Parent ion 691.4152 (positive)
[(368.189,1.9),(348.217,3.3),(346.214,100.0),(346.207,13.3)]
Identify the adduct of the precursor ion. [2M+H]+. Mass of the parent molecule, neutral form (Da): 345.2052. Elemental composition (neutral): C19H27N3O3. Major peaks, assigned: 346.214 C19H28N3O3+. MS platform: Bruker timsTOF Pro 2. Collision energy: 20 eV. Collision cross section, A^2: 265.5.
